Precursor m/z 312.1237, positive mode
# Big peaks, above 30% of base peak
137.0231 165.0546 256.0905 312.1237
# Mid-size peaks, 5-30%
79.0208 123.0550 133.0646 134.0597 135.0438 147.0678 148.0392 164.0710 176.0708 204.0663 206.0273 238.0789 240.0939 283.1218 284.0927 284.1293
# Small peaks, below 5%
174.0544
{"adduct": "[M+H]+", "formula": "C18H17NO4", "precursor_ion": "C18H18NO4+", "class": "Benzenoids > Phenol ethers", "groups": "phenol, methoxy, benzene ring", "smiles": "CCOc1ccc(-c2oncc2-c2ccc(OC)cc2)c(O)c1", "name": "5-ethoxy-2-[4-(4-methoxyphenyl)-1,2-oxazol-5-yl]phenol", "instrument": "Orbitrap ID-X", "collision_energy": "NCE 30%"}
